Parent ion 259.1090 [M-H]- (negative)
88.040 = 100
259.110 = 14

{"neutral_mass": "260.1161", "formula": "C14H16N2O3", "fragments": "88.040 C3H6NO2-", "name": "2-[2-(1-methyl-1H-indol-3-yl)acetamido]propanoic acid", "smiles": "CC(NC(=O)Cc1cn(C)c2ccccc12)C(=O)O", "instrument": "Bruker timsTOF Pro 2", "collision_energy": "20 eV", "ccs": "167.2"}
